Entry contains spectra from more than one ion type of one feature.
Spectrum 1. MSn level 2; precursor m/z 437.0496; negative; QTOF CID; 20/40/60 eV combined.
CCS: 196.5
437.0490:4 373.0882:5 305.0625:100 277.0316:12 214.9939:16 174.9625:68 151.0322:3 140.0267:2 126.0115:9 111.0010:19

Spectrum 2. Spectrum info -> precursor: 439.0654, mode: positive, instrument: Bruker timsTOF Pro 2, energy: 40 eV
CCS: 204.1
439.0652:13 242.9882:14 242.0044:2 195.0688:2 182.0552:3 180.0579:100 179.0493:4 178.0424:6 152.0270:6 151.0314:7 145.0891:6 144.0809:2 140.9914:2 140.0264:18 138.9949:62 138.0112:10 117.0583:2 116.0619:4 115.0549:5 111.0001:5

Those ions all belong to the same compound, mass 438.0569 from 437.0496 as [M-H]-; 438.0581 from 439.0654 as [M+H]+.
Formula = C20H20Cl2N2O3S
Fragments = from the [M-H]- precursor, 214.9939 C9H8ClO2S-; 174.9625 C6H4ClO2S-; 126.0115 C6H5ClN-; 111.0010 C6H4Cl-
Smiles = C1CC1(C(=O)NC1CCN(c2ccc(Cl)cc2)C1)S(=O)(=O)c1ccc(Cl)cc1
Name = 1-(4-chlorobenzenesulfonyl)-N-[1-(4-chlorophenyl)pyrrolidin-3-yl]cyclopropane-1-carboxamide
